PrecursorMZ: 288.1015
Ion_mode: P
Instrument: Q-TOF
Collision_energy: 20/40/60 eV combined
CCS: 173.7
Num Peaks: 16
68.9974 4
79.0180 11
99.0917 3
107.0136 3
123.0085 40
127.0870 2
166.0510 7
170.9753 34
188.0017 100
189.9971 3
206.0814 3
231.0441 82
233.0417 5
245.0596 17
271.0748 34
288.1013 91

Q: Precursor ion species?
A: [M+H]+
Q: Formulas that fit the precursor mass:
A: C11H17N3O4S (+0.9 ppm), C10H15FN5O2P (-1.8 ppm), C7H16F2N5O3P (-5.8 ppm); 40 CHNOPSFCl formulas within 10 ppm
Q: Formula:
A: C11H17N3O4S
Q: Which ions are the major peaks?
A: 271.0748 C11H15N2O4S+, 245.0596 C9H13N2O4S+, 231.0441 C8H11N2O4S+, 188.0017 C6H6NO4S+, 170.9753 C6H3O4S+
Q: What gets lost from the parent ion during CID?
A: H3N (ammonia) to 271.0748
Q: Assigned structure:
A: Cc1oc(C(=O)N2CCNC(C)C2)cc1S(N)(=O)=O
